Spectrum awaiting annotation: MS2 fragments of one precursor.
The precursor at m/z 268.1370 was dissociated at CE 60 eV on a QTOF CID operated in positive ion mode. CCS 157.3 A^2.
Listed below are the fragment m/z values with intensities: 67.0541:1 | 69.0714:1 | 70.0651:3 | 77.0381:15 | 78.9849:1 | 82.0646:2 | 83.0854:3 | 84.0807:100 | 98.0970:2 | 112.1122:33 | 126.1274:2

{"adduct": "[M+H]+", "formula": "C14H21NO2S", "smiles": "CC1CCCCN1CCS(=O)(=O)c1ccccc1"}
